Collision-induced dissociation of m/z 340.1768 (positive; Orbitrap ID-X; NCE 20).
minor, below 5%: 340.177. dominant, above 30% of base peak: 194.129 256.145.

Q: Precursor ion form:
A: [M+H]+
Q: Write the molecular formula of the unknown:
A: C18H21N5O2
Q: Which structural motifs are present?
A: tertiary amine; benzene ring; piperidine; pyrimidine
Q: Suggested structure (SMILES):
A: C1CC(Cn2cnc3ccccc3c2=O)CCN1Cc1nc(C)no1
